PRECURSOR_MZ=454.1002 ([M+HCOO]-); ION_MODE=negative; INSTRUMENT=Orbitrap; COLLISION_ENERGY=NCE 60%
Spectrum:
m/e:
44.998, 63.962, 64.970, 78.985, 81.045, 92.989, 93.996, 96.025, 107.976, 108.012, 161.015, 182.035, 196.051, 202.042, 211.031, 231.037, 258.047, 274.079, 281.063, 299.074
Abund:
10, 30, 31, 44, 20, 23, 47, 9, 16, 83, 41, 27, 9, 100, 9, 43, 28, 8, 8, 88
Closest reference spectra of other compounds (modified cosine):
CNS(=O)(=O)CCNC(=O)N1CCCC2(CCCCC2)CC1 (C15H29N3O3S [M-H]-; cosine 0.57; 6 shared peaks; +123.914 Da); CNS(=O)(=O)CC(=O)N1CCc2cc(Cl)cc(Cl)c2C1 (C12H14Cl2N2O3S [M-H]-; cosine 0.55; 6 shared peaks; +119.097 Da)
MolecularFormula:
C17H17F2N5O3S
Compute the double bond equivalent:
11
Into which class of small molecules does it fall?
Anilides
Which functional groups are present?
amide, sulfonamide, guanidine, benzene ring, pyridine, aryl fluoride
Q: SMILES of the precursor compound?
CN1C(N)=NC(C)(c2cc(NC(=O)c3ccc(F)cn3)ccc2F)CS1(=O)=O
Compound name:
Verubecestat
